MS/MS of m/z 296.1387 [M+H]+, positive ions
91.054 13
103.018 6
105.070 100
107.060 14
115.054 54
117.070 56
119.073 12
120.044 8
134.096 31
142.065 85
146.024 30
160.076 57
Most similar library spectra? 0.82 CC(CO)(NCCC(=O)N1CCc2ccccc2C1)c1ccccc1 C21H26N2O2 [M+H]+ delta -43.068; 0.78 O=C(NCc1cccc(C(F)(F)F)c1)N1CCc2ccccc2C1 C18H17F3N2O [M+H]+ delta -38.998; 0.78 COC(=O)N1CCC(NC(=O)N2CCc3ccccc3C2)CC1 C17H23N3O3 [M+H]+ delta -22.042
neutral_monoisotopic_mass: 295.1321
Assigned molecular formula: C17H17N3O2
Enter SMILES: NC(=O)c1ccc(NC(=O)N2CCc3ccccc3C2)cc1
Instrument: Orbitrap ID-X
Energy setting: NCE 60%
